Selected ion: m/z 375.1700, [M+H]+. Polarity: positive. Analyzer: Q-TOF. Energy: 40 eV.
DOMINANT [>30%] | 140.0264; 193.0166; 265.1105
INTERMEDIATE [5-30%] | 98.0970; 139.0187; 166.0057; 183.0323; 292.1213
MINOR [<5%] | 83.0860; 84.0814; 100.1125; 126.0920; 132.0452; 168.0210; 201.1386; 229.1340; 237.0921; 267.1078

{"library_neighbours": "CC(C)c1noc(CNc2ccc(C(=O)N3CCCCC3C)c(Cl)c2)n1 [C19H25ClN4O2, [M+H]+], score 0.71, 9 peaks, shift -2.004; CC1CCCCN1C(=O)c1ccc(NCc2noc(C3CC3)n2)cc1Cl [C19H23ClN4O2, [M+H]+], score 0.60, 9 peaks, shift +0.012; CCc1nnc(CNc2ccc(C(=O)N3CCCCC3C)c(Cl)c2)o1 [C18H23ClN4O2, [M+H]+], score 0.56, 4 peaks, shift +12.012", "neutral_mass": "374.1622", "formula": "C18H23ClN6O", "fragments": "265.1105 C14H18ClN2O+; 193.0166 C9H6ClN2O+; 183.0323 C8H8ClN2O+; 166.0057 C8H5ClNO+; 140.0264 C7H7ClN+", "smiles": "CC1CCCCN1C(=O)c1ccc(NCc2nnnn2C2CC2)cc1Cl"}
